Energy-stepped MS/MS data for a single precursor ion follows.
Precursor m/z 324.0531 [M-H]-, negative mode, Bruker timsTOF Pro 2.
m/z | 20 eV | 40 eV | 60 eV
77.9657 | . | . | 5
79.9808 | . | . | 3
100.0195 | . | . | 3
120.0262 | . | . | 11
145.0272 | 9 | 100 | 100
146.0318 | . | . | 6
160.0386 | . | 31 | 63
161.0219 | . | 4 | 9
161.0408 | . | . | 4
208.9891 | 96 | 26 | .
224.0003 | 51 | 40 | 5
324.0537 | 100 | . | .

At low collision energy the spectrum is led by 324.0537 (C12H13F3NO4S-); at high energy, 145.0272 (C7H4F3-) takes over.
1. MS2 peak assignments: 224.0003 C7H5F3NO2S-, 208.9891 C7H4F3O2S-, 145.0272 C7H4F3-
2. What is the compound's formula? C12H14F3NO4S
3. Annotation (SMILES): CC(C)C(NS(=O)(=O)c1cccc(C(F)(F)F)c1)C(=O)O
